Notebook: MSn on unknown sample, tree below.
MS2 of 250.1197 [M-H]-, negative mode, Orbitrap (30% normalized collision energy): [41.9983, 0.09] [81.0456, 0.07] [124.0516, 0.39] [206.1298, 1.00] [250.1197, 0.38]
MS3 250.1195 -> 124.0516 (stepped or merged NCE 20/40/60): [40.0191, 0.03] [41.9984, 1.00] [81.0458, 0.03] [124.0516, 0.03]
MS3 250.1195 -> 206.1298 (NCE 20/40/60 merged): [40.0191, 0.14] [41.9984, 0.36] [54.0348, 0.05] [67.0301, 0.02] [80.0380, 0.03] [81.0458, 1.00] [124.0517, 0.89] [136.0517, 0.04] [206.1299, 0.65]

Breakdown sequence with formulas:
C12H16N3O3- -(C7H10O2)-> C5H6N3O-
C12H16N3O3- -(CO2)-> C11H16N3O-
Formula: C12H17N3O3
Proposed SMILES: Cn1cnc(C(=O)N2CCCC(C)(C(=O)O)C2)c1
